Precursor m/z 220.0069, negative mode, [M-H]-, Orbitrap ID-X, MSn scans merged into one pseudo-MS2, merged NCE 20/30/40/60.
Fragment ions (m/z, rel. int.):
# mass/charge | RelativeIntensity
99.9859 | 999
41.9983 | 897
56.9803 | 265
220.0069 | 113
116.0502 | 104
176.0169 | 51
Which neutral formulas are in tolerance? C8H9F2NS2 (-1.2 ppm), C10H7NO3S (-2.2 ppm), C7H5F2NO5 (+2.7 ppm), C5H7F4NO2S (+3.7 ppm); 7 CHNOPSFCl formulas within 5 ppm
Best-fit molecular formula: C10H7NO3S
Rings/DBs: 8
Structural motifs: carboxylic acid; benzene ring; thiazole
Proposed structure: O=C(O)c1cccc(Oc2nccs2)c1
